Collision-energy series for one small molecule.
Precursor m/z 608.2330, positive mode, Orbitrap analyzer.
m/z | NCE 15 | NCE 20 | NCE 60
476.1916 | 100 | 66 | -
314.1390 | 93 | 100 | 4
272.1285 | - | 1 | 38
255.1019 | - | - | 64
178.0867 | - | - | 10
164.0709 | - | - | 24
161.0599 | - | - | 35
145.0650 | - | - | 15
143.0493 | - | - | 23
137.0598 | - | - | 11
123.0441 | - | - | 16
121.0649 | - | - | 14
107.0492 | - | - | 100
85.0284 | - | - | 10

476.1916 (C24H30NO9+) rules the low-energy spectrum, and 107.0492 (C7H7O+) rules the high-energy one.
1. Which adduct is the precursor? [M+H]+
2. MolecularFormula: C29H37NO13
3. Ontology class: Isoquinolines and derivatives / Benzylisoquinolines
4. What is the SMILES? c1cc(O)ccc1CC1c2c(ccc(O)c2OC2OC(COC3OCC(O)(CO)C3O)C(O)C(O)C2O)CCN1C(C)=O
